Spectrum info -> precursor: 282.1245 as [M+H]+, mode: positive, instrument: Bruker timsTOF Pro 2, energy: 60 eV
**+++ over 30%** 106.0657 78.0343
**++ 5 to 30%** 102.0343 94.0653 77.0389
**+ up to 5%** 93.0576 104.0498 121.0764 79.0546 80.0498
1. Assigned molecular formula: C16H15N3O2
2. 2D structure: N#Cc1ccc(OCC(=O)NCCc2ccccn2)cc1
3. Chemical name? 2-(4-cyanophenoxy)-N-[2-(pyridin-2-yl)ethyl]acetamide
